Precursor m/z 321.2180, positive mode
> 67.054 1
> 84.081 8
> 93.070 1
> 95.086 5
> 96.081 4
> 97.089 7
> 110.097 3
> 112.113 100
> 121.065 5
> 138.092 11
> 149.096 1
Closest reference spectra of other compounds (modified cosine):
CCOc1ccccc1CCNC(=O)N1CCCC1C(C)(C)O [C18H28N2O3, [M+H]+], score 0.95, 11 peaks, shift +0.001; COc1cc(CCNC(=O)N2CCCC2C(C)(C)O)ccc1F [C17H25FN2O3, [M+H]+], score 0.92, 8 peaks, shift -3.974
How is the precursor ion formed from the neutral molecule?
[M+H]+
Which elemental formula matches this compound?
C18H28N2O3
What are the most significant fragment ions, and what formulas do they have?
138.092 C8H12NO+, 112.113 C7H14N+, 97.089 C6H11N+, 95.086 C7H11+, 84.081 C5H10N+
Which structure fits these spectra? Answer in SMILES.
CCOc1cccc(CCNC(=O)N2CCCC2C(C)(C)O)c1
Instrument:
Bruker timsTOF Pro 2
Energy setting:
40 eV
CCS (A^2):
174.2
